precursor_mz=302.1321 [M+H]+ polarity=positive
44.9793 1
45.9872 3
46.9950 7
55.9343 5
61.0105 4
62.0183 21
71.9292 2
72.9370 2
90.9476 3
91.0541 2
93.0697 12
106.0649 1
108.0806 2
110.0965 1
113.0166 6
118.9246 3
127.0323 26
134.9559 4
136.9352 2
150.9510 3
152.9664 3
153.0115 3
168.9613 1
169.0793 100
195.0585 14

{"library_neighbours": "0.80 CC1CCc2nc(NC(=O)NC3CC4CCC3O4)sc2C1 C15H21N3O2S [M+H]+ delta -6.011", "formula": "C16H19N3OS", "fragments": "195.0585 C9H11N2OS+; 169.0793 C8H13N2S+; 127.0323 C5H7N2S+", "smiles": "Cc1ccc(NC(=O)Nc2nc3c(s2)CC(C)CC3)cc1", "instrument": "Orbitrap ID-X", "collision_energy": "60% (normalized)"}
